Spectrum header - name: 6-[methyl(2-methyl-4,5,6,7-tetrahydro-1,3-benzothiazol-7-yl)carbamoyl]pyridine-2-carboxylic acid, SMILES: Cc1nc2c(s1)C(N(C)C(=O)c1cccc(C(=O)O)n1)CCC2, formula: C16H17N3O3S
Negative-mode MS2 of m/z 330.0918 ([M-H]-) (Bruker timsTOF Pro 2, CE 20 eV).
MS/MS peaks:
big peaks [over 30%]	330.091, 135.056
mid-size peaks [5 to 30%]	286.101, 229.081, 179.046
